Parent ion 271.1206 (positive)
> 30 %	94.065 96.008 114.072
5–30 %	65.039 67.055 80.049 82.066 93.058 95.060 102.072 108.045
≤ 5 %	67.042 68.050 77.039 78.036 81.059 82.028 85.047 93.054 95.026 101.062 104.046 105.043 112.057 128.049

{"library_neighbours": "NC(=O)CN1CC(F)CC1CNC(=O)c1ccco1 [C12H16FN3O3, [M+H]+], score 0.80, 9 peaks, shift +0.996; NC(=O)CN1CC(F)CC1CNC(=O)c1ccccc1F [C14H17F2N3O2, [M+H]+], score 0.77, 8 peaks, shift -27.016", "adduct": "[M+H]+", "formula": "C11H15FN4O3", "fragments": "114.072 C6H9FN+; 108.045 C6H6NO+; 102.072 C5H9FN+; 96.008 C4H2NO2+; 94.065 C6H8N+; 82.066 C5H8N+; 80.049 C5H6N+; 67.055 C5H7+", "groups": "amide, tertiary amine, pyrrolidine", "smiles": "NC(=O)CN1CC(F)CC1CNC(=O)c1ccon1", "name": "N-{[(2S,4S)-1-(carbamoylmethyl)-4-fluoropyrrolidin-2-yl]methyl}-1,2-oxazole-3-carboxamide", "instrument": "Bruker timsTOF Pro 2", "collision_energy": "60 eV", "ccs": "155.5"}
